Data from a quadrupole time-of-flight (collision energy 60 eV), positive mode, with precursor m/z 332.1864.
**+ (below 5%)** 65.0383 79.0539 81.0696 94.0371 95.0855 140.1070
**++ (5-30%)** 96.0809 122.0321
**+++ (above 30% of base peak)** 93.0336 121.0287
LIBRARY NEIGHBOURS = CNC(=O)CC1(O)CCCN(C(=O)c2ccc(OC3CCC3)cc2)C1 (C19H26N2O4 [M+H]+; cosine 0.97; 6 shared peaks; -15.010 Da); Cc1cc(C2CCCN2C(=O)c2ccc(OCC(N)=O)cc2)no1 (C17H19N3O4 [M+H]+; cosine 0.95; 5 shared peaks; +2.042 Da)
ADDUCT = [M+H]+
FORMULA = C19H25NO4
PRECURSOR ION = C19H26NO4+
FRAGMENTS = 121.0287 C7H5O2+, 96.0809 C6H10N+, 93.0336 C6H5O+, 65.0383 C5H5+
RDBE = 8
SMILES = O=C(O)CC1CCCN(C(=O)c2ccc(OCC3CC3)cc2)CC1
NAME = 2-{1-[4-(cyclopropylmethoxy)benzoyl]azepan-4-yl}acetic acid
